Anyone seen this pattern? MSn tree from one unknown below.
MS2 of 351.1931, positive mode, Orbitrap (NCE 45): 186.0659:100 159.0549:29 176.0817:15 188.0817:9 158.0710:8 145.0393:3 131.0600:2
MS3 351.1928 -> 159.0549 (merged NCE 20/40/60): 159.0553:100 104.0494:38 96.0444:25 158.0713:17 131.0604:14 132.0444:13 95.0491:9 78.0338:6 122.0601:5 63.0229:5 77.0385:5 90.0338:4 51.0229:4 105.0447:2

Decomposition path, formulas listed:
C19H23N6O+ -(C10H16N4)-> C9H7N2O+
Question: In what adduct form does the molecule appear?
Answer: [M+H]+
Question: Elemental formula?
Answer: C19H22N6O
Question: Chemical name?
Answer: 2-(1-methyl-1H-pyrazol-4-yl)-3-[4-(1-methyl-1H-pyrazol-5-yl)piperidine-1-carbonyl]pyridine
Question: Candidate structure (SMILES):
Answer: O=C(c1cccnc1-c1cnn(C)c1)N1CCC(c2ccnn2C)CC1
